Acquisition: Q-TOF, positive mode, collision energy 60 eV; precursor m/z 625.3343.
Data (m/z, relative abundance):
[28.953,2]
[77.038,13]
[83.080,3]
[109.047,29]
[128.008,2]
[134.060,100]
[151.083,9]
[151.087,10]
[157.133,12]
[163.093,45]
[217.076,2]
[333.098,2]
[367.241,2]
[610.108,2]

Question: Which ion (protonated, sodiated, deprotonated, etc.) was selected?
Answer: [2M+H]+
Question: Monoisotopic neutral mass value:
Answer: 312.1638
Question: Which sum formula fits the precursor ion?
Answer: C38H43F2N4O2+
Question: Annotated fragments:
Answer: 151.087 C8H11N2O+; 134.060 C8H8NO+; 77.038 C6H5+
Question: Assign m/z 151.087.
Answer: C8H11N2O+
Question: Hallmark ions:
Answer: 77.038 = phenyl
Question: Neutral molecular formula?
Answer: C19H21FN2O
Question: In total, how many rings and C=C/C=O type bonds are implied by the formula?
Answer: 10
Question: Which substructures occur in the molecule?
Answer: amide; secondary amine; benzene ring; aryl fluoride
Question: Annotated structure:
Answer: c1(C2(NCc3cccc(C(N)=O)c3)CCCC2)ccc(F)cc1
